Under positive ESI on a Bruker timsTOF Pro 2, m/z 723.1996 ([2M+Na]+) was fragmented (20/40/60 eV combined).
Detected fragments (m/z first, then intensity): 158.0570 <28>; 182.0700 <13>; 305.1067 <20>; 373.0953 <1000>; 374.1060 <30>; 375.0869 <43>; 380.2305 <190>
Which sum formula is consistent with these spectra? C15H18N4O4S
Annotated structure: OC(=O)C1(C)CCCN1S(=O)(=O)c1cnn(-c2ccccn2)c1C
Name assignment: 2-methyl-1-{[5-methyl-1-(pyridin-2-yl)-1H-pyrazol-4-yl]sulfonyl}pyrrolidine-2-carboxylic acid
